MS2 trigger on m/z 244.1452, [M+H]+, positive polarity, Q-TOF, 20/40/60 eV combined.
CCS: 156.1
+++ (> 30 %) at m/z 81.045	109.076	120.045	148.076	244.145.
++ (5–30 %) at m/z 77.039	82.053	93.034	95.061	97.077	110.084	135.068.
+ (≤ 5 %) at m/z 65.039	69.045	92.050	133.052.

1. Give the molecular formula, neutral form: C14H17N3O
2. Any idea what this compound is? 4-[(1-ethyl-1H-pyrazol-5-yl)methyl]-3,4-dihydro-2H-1,4-benzoxazine
3. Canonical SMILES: CCn1nccc1CN1CCOc2ccccc21
